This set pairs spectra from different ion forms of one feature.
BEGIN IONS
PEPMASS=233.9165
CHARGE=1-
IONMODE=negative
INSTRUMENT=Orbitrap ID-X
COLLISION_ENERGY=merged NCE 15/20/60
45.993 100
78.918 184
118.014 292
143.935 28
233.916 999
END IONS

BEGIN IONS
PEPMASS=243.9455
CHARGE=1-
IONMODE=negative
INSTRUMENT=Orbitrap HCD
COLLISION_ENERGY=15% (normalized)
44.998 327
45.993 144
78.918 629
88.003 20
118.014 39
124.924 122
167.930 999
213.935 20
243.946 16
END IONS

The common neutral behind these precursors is 198.9471 from 233.9165 as [M+Cl]-, 198.9473 from 243.9455 as [M+HCOO]-.
formula	C3H6BrNO4
fragments	from the [M+HCOO]- precursor, 167.930 C2H3BrNO3-; 118.014 C3H4NO4-; 78.918 Br-; 45.993 NO2-
smiles	O=[N+]([O-])C(Br)(CO)CO
name	bronopol
